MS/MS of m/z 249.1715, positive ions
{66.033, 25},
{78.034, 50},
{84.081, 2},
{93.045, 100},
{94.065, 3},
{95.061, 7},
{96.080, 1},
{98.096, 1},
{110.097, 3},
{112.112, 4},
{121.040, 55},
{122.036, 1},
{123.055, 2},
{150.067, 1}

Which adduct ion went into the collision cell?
[M+H]+
Candidate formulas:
C13H20N4O (+2.1 ppm), C13H28S2 (+4.0 ppm), C11H25N2O2P (-4.6 ppm), C12H24O5 (+7.5 ppm); 6 CHNOPSFCl formulas within 10 ppm
State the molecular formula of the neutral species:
C13H20N4O
Identify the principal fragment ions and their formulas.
121.040 C6H5N2O+; 93.045 C5H5N2+; 78.034 C5H4N+
Which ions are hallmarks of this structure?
84.081 = tetrahydropyridinium (piperidine type)
Substructures:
amide; tertiary amine; pyridine; piperidine
Which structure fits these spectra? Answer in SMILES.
CN1CCCC(CNC(=O)c2cnccc2N)C1
Instrument:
Bruker timsTOF Pro 2
CE:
60 eV
CCS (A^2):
158.2
